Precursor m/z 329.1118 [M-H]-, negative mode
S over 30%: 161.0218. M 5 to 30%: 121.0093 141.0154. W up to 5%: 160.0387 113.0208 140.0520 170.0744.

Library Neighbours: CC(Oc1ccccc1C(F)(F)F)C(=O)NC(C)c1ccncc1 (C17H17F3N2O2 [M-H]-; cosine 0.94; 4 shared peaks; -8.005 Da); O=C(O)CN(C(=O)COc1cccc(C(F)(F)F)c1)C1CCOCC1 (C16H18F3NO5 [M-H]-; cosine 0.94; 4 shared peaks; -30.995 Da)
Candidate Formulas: C15H17F3N2O3 (-0.2 ppm), C13H22F3O4P (-5.2 ppm), C11H13F3N8O (+8.0 ppm); 65 CHNOPSFCl formulas within 10 ppm
Formula: C15H17F3N2O3
Smiles: NC(=O)C1CCCC1NC(=O)COc1cccc(C(F)(F)F)c1
Instrument: Bruker timsTOF Pro 2
Collision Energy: 60 eV
Ccs: 183.1
